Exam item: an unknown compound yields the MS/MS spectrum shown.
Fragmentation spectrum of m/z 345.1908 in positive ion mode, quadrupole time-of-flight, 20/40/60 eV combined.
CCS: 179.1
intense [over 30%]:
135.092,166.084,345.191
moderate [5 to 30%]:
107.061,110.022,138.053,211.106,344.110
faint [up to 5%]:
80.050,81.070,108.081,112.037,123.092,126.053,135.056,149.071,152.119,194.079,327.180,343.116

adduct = [M+H]+
formula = C16H23F3N4O
smiles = O=C(NCc1[nH]nc2c1CCCC2)C1CCCN(CC(F)(F)F)C1
